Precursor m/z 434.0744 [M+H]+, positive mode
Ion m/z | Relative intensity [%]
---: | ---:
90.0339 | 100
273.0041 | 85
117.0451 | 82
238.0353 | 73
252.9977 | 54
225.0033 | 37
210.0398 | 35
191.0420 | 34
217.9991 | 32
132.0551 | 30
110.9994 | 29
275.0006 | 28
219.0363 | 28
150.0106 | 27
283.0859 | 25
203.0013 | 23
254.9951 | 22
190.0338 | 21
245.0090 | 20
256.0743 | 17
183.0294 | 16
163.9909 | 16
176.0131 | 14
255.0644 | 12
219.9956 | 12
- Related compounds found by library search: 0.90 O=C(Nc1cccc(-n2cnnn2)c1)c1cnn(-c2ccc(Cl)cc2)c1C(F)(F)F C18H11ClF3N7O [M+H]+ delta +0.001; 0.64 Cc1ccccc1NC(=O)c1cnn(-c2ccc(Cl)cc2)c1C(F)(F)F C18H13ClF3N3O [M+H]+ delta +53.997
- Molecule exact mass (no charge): 433.0666
- Which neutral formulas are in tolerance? C18H11ClF3N7O (+1.3 ppm), C20H20ClN3O2S2 (-3.3 ppm), C15H12ClN9O5 (+4.9 ppm), C15H21Cl2F3N3O2P (-6.8 ppm), C13H22F2N3O5PS2 (-8.2 ppm); 288 CHNOPSFCl formulas within 10 ppm
- Determine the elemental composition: C18H11ClF3N7O
- SMILES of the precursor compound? O=C(Nc1ccc(-n2cnnn2)cc1)c1cnn(-c2ccc(Cl)cc2)c1C(F)(F)F
- Instrument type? Bruker timsTOF Pro 2
- Energy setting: 60 eV
- Collision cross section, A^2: 211.9
